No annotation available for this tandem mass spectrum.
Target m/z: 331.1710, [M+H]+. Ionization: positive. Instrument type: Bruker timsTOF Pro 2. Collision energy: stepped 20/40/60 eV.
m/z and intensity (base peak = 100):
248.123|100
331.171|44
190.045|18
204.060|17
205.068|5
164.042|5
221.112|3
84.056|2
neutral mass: 330.1627
precursor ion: C16H23N6S+
fragments: 248.123 C13H18N3S+; 205.068 C10H11N3S+; 204.060 C10H10N3S+; 190.045 C9H8N3S+; 164.042 C8H8N2S+
formula: C16H22N6S
rdbe: 9
groups: thiophene, pyrimidine
smiles: Cc1nc(NC(C)c2nncn2C)c2c(CC(C)C)csc2n1
